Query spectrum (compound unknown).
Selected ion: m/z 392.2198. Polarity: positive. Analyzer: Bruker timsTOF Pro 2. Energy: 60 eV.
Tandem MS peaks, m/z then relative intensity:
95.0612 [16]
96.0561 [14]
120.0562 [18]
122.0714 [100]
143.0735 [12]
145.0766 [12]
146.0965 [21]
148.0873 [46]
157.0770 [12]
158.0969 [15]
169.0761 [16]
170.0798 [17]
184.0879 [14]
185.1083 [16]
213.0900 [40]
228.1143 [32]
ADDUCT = [M+H]+
FORMULA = C21H25N7O
SMILES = CCc1c(NC(=O)N2CCN(c3cccnn3)CC2)cnn1-c1cccc(C)c1
